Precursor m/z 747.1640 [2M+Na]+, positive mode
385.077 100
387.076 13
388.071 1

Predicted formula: C16H18N4O2S2
Top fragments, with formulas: 385.077 C16H18N4NaO2S2+
Instrument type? Bruker timsTOF Pro 2
Energy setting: 20/40/60 eV combined
CCS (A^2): 252.9
